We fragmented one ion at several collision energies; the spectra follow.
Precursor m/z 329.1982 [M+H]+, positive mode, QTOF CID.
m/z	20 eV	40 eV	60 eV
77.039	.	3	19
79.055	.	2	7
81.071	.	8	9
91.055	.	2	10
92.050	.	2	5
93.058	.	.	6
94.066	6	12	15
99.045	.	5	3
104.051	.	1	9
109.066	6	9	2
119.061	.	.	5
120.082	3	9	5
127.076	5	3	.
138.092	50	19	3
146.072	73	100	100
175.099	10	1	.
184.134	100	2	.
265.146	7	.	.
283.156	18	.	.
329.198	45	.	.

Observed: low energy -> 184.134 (C10H18NO2+) base peak; high energy -> 146.072 (C8H8N3+) base peak.
{"fragments": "283.156 C16H19N4O+, 184.134 C10H18NO2+, 146.072 C8H8N3+, 138.092 C8H12NO+, 94.066 C6H8N+, 91.055 C7H7+, 77.039 C6H5+", "formula": "C18H24N4O2", "smiles": "c1cccc(-n2cnnc2CNC2CC(OCC)C23CCCO3)c1"}
